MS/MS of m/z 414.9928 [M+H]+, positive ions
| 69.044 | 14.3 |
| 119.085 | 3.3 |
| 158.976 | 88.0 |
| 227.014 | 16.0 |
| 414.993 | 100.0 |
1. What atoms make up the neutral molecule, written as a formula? C18H14Cl4N2O
2. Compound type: Benzene and substituted derivatives / Benzylethers
3. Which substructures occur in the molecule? benzene ring, imidazole, aryl chloride
4. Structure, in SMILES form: Clc1ccc(COC(Cn2ccnc2)c2ccc(Cl)cc2Cl)c(Cl)c1
5. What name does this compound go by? Miconazole
6. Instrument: Orbitrap ID-X
7. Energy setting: 20% (normalized)
